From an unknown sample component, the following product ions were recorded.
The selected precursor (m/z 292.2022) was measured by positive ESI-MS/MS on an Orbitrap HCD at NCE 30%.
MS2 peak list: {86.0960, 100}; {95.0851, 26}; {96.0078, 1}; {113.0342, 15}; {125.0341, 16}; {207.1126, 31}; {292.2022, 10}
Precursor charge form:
[M+H]+
Which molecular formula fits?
C16H25N3O2
Please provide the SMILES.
N(CC1(N2CCCCC2)CCCCC1)C(=O)c1ccon1
